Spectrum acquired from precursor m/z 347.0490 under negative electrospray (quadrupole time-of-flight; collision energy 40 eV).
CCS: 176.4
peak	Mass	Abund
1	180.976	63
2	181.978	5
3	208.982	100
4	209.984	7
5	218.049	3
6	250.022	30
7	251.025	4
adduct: [M-H]-
formula: C14H13ClN6OS
smiles: n1nc(-c2cccc(Cl)c2)n(CC=C)c1SCc1nc(=O)[nH][nH]1
